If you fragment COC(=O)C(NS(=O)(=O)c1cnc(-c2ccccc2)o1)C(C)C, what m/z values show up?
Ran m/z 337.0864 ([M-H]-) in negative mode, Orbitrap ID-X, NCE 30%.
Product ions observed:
strong (>30%): 144.0450 [C9H6NO-] 208.0068 [C9H6NO3S-] 277.0649 [C13H13N2O3S-] 337.0862 [C15H17N2O5S-]
medium (5-30%): 64.9698 [HO2S-] 158.0481 160.0397 273.1236
